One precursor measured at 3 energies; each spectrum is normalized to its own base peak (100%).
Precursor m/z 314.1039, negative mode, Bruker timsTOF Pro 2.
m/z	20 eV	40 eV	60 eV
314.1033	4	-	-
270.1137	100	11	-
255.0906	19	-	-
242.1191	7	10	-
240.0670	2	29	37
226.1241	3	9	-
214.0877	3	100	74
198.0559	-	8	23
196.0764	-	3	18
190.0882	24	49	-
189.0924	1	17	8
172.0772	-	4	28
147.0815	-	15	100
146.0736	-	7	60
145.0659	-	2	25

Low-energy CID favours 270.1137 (C16H16NO3-), whereas high-energy CID favours 147.0815 (C10H11O-).
adduct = [M-H]-
fragments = 270.1137 C16H16NO3-; 255.0906 C15H13NO3-; 242.1191 C15H16NO2-; 240.0670 C14H10NO3-; 214.0877 C13H12NO2-; 198.0559 C12H8NO2-; 196.0764 C13H10NO-; 190.0882 C11H12NO2-
formula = C17H17NO5
smiles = c1cc(CNC(=O)c2ccc3c(c2)OC(C)(C)C3)oc1C(=O)O
